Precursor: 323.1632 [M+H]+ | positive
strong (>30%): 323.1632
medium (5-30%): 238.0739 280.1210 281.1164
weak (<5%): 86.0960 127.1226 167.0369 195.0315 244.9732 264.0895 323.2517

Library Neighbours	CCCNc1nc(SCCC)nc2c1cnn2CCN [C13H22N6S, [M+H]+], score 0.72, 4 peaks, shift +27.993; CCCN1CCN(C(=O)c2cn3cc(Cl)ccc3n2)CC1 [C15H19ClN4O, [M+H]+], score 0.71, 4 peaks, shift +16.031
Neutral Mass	322.1560
Candidate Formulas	C15H23N4O2P (+0.2 ppm), C16H23ClN4O (-0.4 ppm), C14H19FN6O2 (+1.8 ppm), C13H23F5O3 (-2.5 ppm), C12H24FN4O3P (-3.4 ppm); 19 CHNOPSFCl formulas within 5 ppm
Formula	C16H23ClN4O
Fragments	281.1164 C13H18ClN4O+, 280.1210 C14H19ClN3O+, 238.0739 C11H13ClN3O+, 195.0315 C9H8ClN2O+
Neutral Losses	C3H6 (propene) to 281.1164
Groups	amide; tertiary amine; pyridine; piperazine; aryl chloride
Smiles	CC(C)N1CCN(C(=O)c2cc(NC3CC3)ncc2Cl)CC1
Instrument	Orbitrap ID-X
Collision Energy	NCE 20
